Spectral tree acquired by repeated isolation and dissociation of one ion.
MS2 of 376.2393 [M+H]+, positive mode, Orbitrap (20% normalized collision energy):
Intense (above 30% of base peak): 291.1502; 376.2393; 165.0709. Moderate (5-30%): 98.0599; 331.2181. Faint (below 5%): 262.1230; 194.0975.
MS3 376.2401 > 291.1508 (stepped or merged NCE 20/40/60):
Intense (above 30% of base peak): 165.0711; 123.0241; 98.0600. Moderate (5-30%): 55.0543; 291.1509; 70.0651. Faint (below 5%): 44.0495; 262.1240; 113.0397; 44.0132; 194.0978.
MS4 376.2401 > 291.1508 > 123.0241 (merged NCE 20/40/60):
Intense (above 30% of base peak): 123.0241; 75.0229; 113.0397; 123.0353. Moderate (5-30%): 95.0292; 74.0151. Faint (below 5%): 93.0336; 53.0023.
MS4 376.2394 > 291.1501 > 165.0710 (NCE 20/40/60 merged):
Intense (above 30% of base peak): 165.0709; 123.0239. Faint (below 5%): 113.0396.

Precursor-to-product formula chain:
C21H31FN3O2+ -(C5H11N)-> C16H20FN2O2+ -(C9H16N2O)-> C7H4FO+
C21H31FN3O2+ -(C5H11N)-> C16H20FN2O2+ -(C6H10N2O)-> C10H10FO+
{"formula": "C21H30FN3O2", "class": "Organooxygen compounds / Carbonyl compounds", "smiles": "C1CC(C(N)=O)(N2CCCCC2)CCN1CCCC(=O)c1ccc(F)cc1", "name": "Pipamperone"}
